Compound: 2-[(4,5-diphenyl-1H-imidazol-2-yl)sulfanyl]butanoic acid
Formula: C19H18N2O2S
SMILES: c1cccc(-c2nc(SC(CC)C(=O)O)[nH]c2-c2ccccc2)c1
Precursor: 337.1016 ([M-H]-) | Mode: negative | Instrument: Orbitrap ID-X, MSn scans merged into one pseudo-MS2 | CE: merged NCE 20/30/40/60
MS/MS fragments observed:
> 30 %:
217.0770 [C15H9N2-],249.0491 [C15H9N2S-],250.0570 [C15H10N2S-],251.0649 [C15H11N2S-],293.1115 [C18H17N2S-]
5–30 %:
57.9756,148.0227,190.0662,219.0928 [C15H11N2-],337.1009 [C19H17N2O2S-]
≤ 5 %:
41.0144,116.0507,147.0149,248.0413
